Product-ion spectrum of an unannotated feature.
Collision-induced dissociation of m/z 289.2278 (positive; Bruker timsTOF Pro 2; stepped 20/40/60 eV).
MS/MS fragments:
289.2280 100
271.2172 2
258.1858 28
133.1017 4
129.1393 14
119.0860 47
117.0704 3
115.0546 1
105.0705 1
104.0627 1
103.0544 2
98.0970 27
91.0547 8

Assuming [M+H]+, what neutral mass results? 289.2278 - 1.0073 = 288.2205 Da.
Only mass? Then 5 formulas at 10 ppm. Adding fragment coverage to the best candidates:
C18H28N2O +1.2 ppm, 100%
C15H29FN2O2 -2.7 ppm, 30%
C11H25FN8 +6.6 ppm, 31%
Fragment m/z 271.2172 (C18H27N2+) is derivable from C18H28N2O only; C11H25FN8 lacks the atoms for it.
C18H28N2O explains the most fragment signal, so it is taken as the formula (+1.2 ppm, 6 rings plus double bonds).
Fragment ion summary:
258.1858 C17H24NO+, loss of methylamine (CH5N)
129.1393 C7H17N2+, loss of C11H12O
119.0860 C9H11+, loss of C9H18N2O
98.0970 C6H12N+, loss of C12H17NO
91.0547 C7H7+, loss of C11H22N2O; benzyl/tropylium
Explained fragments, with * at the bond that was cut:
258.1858 *CC1CCCN(C(=O)CCc2ccc(C)cc2C)C1
129.1393 *N1CCCC(CNC)C1
119.0860 *Cc1ccc(C)cc1C
The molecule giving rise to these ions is CNCC1CCCN(C(=O)CCc2ccc(C)cc2C)C1 (C18H28N2O).
